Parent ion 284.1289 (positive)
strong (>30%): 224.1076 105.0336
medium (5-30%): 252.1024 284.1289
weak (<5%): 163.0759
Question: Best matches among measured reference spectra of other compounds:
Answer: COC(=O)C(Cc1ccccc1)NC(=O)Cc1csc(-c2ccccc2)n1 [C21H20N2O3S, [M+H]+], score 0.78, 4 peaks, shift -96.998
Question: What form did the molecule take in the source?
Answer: [M+H]+
Question: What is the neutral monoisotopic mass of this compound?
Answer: 283.1208
Question: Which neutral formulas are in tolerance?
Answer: C11H23Cl2N3O (-0.7 ppm), C8H19FN5O3P (+2.4 ppm), C17H17NO3 (+2.8 ppm), C7H15F2N7O3 (+4.2 ppm); 11 CHNOPSFCl formulas within 5 ppm
Question: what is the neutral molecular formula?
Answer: C17H17NO3
Question: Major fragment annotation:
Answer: 252.1024 C16H14NO2+, 224.1076 C15H14NO+, 105.0336 C7H5O+
Question: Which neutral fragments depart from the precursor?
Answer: CH4O (methanol) to 252.1024
Question: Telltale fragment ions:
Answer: 105.0336 = benzoyl
Question: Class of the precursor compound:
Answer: Organic acids and derivatives > Carboxylic acids and derivatives > Amino acids, peptides, and analogues
Question: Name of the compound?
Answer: N-Benzoyl-L-Phenylalanine Methyl Ester
Question: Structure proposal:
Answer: COC(=O)C(Cc1ccccc1)NC(=O)c1ccccc1
Question: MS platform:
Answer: Orbitrap ID-X
Question: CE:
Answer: NCE 15%
